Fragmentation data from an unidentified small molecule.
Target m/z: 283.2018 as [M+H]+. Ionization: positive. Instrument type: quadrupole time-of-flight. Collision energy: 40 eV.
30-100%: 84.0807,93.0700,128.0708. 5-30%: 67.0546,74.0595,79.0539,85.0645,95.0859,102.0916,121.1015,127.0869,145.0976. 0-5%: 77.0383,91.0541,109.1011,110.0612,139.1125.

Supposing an [M+H]+ ion, M works out to 283.2018 - 1.0073 = 282.1945 Da.
Q: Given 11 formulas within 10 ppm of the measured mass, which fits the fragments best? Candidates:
C15H26N2O3 +0.6 ppm, 93%
C8H26N8OS -1.8 ppm, 30%
C9H27N6O2P +4.3 ppm, 37%
C8H23FN8O2 +6.1 ppm, 43%
C13H23FN6 -8.1 ppm, 63%
Alternative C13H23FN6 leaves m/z 128.0708 unexplained; C15H26N2O3 annotates it as C6H10NO2+.
Best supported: C15H26N2O3, mass error +0.6 ppm, RDBE 4.
Taking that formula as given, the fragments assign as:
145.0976 C6H13N2O2+, loss of C9H14O
128.0708 C6H10NO2+, loss of C9H17NO
127.0869 C6H11N2O+, loss of C9H16O2
121.1015 C9H13+, loss of C6H14N2O3
95.0859 C7H11+, loss of C8H16N2O3
93.0700 C7H9+, loss of C8H18N2O3
84.0807 C5H10N+, loss of C10H17NO3; tetrahydropyridinium (piperidine type)
79.0539 C6H7+, loss of C9H20N2O3
74.0595 C3H8NO+, loss of C12H19NO2
Result: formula C15H26N2O3, SMILES O=C(NC1CCOC2(CCCC2)C1)N1CCCC(O)C1
